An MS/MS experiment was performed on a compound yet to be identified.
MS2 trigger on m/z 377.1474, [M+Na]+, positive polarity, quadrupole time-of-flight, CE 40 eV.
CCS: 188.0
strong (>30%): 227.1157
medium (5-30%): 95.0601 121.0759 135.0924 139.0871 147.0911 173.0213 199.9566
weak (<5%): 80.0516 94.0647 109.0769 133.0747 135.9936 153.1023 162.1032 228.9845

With [M+Na]+ as the ion type, we get M = 377.1474 - 22.9892 = 354.1582.
At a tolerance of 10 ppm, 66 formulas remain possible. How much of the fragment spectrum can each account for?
C20H22N2O4 +0.6 ppm, 94%
C18H24F2N2OS +1.2 ppm, 96%
C13H22N8O2S -1.3 ppm, 95%
C17H23FN2O5 -2.6 ppm, 95%
C11H21F3N8S +5.6 ppm, 96%
Coverage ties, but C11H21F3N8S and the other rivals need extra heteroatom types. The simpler C20H22N2O4 is right (+0.6 ppm; RDBE 11).
Main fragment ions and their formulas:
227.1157 C12H16N2NaO+, loss of C8H6O3
173.0213 C8H6NaO3+, loss of C12H16N2O
147.0911 C9H11N2+, loss of C11H11NaO4
135.0924 C8H11N2+, loss of C12H11NaO4
94.0647 C6H8N+, loss of C14H14NNaO4
Observed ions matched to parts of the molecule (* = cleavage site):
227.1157 *NCc1cccc(CN2CCCC2=O)c1
173.0213 *C(=O)c1cccc(OC)c1O
The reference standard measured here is 2-hydroxy-3-methoxy-N-({3-[(2-oxopyrrolidin-1-yl)methyl]phenyl}methyl)benzamide, C20H22N2O4, COc1cccc(C(=O)NCc2cccc(CN3CCCC3=O)c2)c1O.
